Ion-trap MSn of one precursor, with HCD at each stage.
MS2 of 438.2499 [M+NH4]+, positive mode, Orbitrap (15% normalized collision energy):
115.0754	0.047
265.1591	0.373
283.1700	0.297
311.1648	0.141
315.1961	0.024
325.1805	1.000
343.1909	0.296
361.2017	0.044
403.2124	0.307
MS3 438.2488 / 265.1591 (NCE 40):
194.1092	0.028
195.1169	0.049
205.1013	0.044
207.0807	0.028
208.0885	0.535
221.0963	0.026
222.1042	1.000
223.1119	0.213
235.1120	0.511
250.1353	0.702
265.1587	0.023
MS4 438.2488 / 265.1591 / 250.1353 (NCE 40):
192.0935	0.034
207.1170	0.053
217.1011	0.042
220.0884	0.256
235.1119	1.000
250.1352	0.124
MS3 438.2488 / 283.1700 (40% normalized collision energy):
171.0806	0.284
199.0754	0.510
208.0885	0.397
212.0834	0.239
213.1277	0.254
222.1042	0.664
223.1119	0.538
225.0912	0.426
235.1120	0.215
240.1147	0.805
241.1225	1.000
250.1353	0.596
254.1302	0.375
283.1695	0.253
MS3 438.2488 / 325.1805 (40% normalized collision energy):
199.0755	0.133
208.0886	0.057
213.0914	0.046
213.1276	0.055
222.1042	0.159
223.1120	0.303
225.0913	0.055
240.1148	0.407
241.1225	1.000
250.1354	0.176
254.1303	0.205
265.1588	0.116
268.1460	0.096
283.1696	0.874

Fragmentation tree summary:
C23H36NO7+, minus C4H15NO6 gives C19H21O+, minus CH3 gives C18H18O+
C23H36NO7+, minus C4H13NO5 gives C19H23O2+
C23H36NO7+, minus C2H11NO4 gives C21H25O3+
Formula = C23H32O7
Smiles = COC(=O)C1(C)CCC(O)C2(C)c3c(O)cc(C(C)C)cc3C(O)C(OC(C)=O)C12
